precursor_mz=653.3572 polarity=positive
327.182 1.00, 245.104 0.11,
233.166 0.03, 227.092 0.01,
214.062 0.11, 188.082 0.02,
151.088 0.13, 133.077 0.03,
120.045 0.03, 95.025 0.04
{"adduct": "[2M+H]+", "formula": "C18H22N4O2", "precursor_ion": "C36H45N8O4+", "smiles": "CN(C(=O)c1ccc(NC(=O)c2cc[nH]n2)cc1)C1CCCCC1", "name": "N-{4-[cyclohexyl(methyl)carbamoyl]phenyl}-1H-pyrazole-3-carboxamide", "instrument": "Bruker timsTOF Pro 2", "collision_energy": "20/40/60 eV combined", "ccs": "267.7"}
